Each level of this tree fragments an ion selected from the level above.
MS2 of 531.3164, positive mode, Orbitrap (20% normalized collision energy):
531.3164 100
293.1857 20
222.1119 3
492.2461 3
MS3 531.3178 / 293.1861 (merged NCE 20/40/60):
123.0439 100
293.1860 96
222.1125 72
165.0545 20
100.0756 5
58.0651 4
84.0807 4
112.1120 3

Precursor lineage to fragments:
C28H43N4O6+, minus C12H18N2O3 gives C16H25N2O3+
Which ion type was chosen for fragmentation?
[M+H]+
Top-ranked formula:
C28H42N4O6
Which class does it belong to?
Phenols
Biosynthetic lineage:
Alkaloids / Ornithine alkaloids
Structure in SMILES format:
NCCCN(CCCCNCCCNC(=O)CCc1ccc(O)c(O)c1)C(=O)CCc1ccc(O)c(O)c1
Identified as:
Kukoamine B
